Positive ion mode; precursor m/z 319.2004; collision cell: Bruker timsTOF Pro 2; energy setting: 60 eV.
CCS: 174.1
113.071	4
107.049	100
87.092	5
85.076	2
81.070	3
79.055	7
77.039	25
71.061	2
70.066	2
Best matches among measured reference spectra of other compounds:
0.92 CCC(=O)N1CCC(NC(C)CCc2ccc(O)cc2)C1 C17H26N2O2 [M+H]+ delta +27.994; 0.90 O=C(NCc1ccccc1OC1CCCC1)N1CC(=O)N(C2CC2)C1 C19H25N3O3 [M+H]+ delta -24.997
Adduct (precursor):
[M+H]+
Theoretical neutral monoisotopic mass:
318.1943
Which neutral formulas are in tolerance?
C18H29ClF2 (+1.7 ppm), C18H26N2O3 (-3.8 ppm), C14H30N4S2 (+6.1 ppm), C19H24F2N2 (+7.4 ppm), C16H31O4P (-9.0 ppm); 18 CHNOPSFCl formulas within 10 ppm
Formula:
C18H26N2O3
Structural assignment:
CC(O)(CC(=O)N1CCN(Cc2ccc(O)cc2)CC1)C1CC1
Any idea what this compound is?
3-cyclopropyl-3-hydroxy-1-{4-[(4-hydroxyphenyl)methyl]piperazin-1-yl}butan-1-one
